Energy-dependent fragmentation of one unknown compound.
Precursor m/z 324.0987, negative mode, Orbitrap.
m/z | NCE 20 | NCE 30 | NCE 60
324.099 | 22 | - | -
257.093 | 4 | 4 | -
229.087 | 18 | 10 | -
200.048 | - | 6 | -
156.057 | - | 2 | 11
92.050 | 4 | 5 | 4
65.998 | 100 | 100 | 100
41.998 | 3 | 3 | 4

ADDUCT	[M-H]-
FORMULA	C17H15N3O4
SMILES	CCOC(=O)c1ccc(-c2ccc(C=NNC(=O)CC#N)o2)cc1
